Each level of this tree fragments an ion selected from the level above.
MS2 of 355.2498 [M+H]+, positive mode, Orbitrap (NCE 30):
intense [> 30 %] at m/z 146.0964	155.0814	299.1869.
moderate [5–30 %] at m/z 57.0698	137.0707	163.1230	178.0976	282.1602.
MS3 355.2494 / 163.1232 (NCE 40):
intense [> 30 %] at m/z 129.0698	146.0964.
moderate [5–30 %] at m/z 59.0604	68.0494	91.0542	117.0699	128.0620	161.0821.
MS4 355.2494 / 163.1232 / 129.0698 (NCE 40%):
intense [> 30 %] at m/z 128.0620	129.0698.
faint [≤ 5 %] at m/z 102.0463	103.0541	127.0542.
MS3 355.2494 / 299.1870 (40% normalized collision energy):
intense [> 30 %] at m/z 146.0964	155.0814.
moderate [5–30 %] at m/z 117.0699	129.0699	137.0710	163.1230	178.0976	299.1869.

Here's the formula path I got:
C21H31N4O+, minus C11H16N2O gives C10H15N2+, minus H6N2 gives C10H9+
C21H31N4O+, minus C4H8 gives C17H23N4O+
1. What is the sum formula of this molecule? C21H30N4O
2. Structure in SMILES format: CC(C)c1cc(C(=O)N2CC(N)C(c3ccccc3)C2)nn1C(C)(C)C
